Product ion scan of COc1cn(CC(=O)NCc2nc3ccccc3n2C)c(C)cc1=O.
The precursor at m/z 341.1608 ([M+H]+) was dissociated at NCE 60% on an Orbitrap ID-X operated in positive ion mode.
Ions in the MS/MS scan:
MZ;height;ion
122.0598;3;C7H8NO+
145.0758;6;C9H9N2+
152.0704;100;C8H10NO2+
160.0867;11;C9H10N3+
180.0655;14;C9H10NO3+
202.0973;3;C11H12N3O+
